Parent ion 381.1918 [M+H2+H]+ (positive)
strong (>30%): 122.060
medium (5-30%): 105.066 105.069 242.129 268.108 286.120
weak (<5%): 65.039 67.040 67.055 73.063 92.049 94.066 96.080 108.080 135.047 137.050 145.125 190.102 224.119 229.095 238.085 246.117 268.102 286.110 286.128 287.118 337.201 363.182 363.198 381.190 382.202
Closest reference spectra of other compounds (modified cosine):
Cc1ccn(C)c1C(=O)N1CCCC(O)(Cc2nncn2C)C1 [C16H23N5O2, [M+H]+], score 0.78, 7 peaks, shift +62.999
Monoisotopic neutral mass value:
378.1692
Possible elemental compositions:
C11H20F2N10O3 (+0.2 ppm), C21H22N4O3 (-0.8 ppm), C13H23FN6O6 (+6.8 ppm); 87 CHNOPSFCl formulas within 10 ppm
Candidate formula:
C21H22N4O3
Give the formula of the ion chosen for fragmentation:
C21H25N4O3+
Rings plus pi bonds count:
13
Structure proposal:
C1CC(c2noc(-c3ccccc3OC)n2)CCN1C(=O)c1ccnc(C)c1
MS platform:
Bruker timsTOF Pro 2
Collision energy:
stepped 20/40/60 eV
Collision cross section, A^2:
189.2
